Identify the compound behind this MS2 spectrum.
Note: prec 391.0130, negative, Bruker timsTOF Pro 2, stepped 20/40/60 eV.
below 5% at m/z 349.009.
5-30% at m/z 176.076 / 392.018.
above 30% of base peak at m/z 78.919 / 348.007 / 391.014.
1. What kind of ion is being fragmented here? [M-H]-
2. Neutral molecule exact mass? 392.0206
3. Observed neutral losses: CHNO (isocyanic acid) to 348.007
4. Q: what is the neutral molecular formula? C14H18BrFN2O3S
5. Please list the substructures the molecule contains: amide; sulfonamide; benzene ring; aryl fluoride; aryl bromide
6. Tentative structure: CC1(CNS(=O)(=O)c2cc(C(N)=O)c(F)cc2Br)CCCC1
